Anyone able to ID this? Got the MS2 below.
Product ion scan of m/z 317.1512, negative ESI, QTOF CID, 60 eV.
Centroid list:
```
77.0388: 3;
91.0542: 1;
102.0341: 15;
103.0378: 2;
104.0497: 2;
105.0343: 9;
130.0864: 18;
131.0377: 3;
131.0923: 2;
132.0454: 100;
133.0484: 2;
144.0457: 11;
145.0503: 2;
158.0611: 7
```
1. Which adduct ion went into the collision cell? [M-H]-
2. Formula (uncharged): C17H22N2O4
3. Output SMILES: CC(C)CC(NC(=O)C(C)N1Cc2ccccc2C1=O)C(=O)O
